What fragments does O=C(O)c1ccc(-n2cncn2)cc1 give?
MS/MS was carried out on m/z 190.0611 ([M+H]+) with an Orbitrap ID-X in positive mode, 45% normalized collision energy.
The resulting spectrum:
- Abundant: 65.0383; 119.0601; 190.0611
- Less abundant: 70.0396; 79.0539; 91.0539; 92.0492; 95.0489; 104.0492; 107.0488; 121.0281; 135.0439; 139.0388; 144.0555; 145.0394; 146.0711; 148.0391; 149.0345
- Low abundance: 43.0289; 105.0444
